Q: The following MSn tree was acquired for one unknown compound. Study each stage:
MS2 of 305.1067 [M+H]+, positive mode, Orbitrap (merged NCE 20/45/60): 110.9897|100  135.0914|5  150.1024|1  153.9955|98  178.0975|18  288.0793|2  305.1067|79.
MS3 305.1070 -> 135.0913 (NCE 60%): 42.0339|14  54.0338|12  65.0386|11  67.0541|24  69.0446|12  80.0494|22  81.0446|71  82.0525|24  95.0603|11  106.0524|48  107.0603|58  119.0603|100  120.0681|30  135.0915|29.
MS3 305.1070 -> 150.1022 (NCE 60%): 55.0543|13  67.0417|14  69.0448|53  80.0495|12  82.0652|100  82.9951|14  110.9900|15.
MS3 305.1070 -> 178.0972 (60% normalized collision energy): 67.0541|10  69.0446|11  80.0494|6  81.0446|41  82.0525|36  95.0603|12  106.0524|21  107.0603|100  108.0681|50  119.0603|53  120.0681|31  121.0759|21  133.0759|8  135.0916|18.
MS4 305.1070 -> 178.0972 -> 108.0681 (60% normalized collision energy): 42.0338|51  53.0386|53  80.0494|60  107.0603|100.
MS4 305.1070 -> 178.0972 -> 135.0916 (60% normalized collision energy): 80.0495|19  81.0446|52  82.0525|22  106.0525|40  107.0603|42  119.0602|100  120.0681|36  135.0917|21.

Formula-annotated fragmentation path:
C14H17N4O2S+ -(C6H6N2O2S)-> C8H11N2+
C14H17N4O2S+ -(C6H5NO2S)-> C8H12N3+
C14H17N4O2S+ -(C5H5NOS)-> C9H12N3O+ -(C3H4NO)-> C6H8N2+
C14H17N4O2S+ -(C5H5NOS)-> C9H12N3O+ -(CHNO)-> C8H11N2+
{"formula": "C14H16N4O2S", "smiles": "NC(=O)c1ccc(C(=O)N2CCC(c3ncc[nH]3)CC2)s1"}
